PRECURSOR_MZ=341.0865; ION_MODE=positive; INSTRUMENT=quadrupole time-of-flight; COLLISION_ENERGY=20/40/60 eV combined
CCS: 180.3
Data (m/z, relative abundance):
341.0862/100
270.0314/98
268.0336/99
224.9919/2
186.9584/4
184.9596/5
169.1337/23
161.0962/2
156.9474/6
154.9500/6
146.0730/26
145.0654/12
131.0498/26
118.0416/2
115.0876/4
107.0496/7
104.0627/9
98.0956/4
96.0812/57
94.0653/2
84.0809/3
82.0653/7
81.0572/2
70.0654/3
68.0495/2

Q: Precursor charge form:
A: [M+H]+
Q: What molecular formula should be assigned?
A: C15H21BrN2O2
Q: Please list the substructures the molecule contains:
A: amide; tertiary amine; benzene ring; piperidine; aryl bromide
Q: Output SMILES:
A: CCNC(=O)CN1CCC(Oc2cccc(Br)c2)CC1
